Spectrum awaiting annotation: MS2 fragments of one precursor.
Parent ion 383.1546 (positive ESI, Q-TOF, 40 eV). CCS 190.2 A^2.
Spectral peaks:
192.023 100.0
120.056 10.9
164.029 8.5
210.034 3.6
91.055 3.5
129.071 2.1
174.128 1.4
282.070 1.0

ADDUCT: [M+H]+
FORMULA: C20H22N4O2S
RDBE: 12
GROUPS: amide, alcohol, benzene ring, piperidine, pyrazole, thiazole
SMILES: Cn1cc(-c2nc(C(=O)N3CCCC(CO)(c4ccccc4)C3)cs2)cn1
NAME: {1-[2-(1-methyl-1H-pyrazol-4-yl)-1,3-thiazole-4-carbonyl]-3-phenylpiperidin-3-yl}methanol
